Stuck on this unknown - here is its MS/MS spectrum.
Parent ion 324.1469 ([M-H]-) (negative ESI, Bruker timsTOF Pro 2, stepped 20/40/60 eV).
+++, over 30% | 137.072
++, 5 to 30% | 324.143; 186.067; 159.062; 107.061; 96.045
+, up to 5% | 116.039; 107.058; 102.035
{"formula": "C17H19N5O2", "smiles": "Cc1n[nH]c(C)c1C1COCCN1C(=O)c1cccc2cn[nH]c12"}
